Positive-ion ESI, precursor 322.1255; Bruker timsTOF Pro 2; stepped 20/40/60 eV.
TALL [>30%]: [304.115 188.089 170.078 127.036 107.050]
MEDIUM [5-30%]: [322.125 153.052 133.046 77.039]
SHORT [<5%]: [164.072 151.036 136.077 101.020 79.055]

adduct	[M+H]+
neutral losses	H2O (water) to 304.115
diagnostic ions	77.039 = phenyl
formula	C17H17F2NO3
rdbe	9
groups	amide, phenol, alcohol, benzene ring, aryl fluoride
smiles	O=C(Cc1cccc(O)c1)NCC(O)Cc1ccc(F)cc1F
